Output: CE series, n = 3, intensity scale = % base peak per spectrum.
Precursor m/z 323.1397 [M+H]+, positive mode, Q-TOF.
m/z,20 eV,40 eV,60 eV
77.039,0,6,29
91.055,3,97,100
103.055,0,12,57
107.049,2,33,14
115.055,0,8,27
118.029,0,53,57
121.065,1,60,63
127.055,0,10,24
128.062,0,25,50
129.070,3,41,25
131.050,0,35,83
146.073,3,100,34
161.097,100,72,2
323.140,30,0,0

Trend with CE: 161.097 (C11H13O+) dominant early, 91.055 (C7H7+) dominant late.
Formula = C19H18N2O3
Smiles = COc1cccc(C2CC(NC(=O)c3nccc4occc34)C2)c1
